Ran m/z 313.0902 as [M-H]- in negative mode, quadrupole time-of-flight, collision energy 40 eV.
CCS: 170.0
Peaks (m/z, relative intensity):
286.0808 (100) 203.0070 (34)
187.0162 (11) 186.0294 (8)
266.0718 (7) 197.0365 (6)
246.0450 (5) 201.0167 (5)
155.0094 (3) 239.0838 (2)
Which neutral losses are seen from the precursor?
CHN (hydrogen cyanide) to 286.0808
What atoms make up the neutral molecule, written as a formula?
C13H13F3N4O2
Output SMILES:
CC1OCCN(c2nc(C(F)(F)F)ccc2C#N)C1C(N)=O
Common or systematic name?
(2R,3S)-4-[3-cyano-6-(trifluoromethyl)pyridin-2-yl]-2-methylmorpholine-3-carboxamide
